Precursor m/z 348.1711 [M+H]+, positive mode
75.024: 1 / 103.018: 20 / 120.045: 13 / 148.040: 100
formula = C21H21N3O2
smiles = NC(=O)c1ccc(C(=O)N2CCC(c3cc4ccccc4[nH]3)CC2)cc1
instrument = Bruker timsTOF Pro 2
collision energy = 40 eV
ccs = 186.7
